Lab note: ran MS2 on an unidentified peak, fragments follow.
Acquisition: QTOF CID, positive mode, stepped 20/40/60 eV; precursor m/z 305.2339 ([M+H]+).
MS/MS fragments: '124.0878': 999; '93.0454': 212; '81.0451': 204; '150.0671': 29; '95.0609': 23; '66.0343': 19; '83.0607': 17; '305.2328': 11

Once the [M+H]+ adduct is accounted for, M = 305.2339 - 1.0073 = 304.2266 Da.
10 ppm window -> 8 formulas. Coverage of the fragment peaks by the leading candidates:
C17H28N4O +1.0 ppm, 100%
C14H29FN4O2 -2.7 ppm, 84%
C15H33N2O2P -4.4 ppm, 70%
C10H25FN10 +6.1 ppm, 84%
C17H33FOS +9.9 ppm, 66%
m/z 150.0671 cannot arise from C10H25FN10, but from C17H28N4O it is readily C7H8N3O+.
Fragment-based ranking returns C17H28N4O; error = +1.0 ppm, RDBE = 6.
Assigned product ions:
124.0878 C6H10N3+, loss of C11H19NO
93.0454 C5H5N2+, loss of C12H24N2O
81.0451 C4H5N2+, loss of C13H24N2O
Pretty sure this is CC(C)CC1(CNC(=O)N(C)Cc2cnccn2)CCCC1 - formula checks out as C17H28N4O.
